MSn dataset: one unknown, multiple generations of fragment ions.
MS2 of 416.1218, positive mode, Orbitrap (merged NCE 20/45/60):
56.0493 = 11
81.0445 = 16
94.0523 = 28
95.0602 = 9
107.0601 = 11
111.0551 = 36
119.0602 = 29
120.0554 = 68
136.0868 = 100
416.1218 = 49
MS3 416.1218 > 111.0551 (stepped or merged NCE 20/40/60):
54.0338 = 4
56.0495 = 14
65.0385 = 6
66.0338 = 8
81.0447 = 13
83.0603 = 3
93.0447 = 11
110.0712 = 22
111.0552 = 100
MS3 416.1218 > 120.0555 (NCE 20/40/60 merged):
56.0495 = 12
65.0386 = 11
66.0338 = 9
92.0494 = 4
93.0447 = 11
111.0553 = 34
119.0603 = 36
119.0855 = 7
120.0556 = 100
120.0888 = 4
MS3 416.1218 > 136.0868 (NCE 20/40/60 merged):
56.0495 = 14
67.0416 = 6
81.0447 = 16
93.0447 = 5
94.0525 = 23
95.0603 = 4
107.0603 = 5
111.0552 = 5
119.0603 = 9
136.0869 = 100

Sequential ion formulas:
C21H17F3N3O3+ -(C15H11F3O3)-> C6H6N3+
C21H17F3N3O3+ -(C14H7F3O3)-> C7H10N3+
{"adduct": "[M+H]+", "formula": "C21H16F3N3O3", "smiles": "O=C1c2cc(-c3ccc(OC(F)(F)F)cc3)ccc2OCCN1Cc1ncccn1", "name": "Eleclazine"}
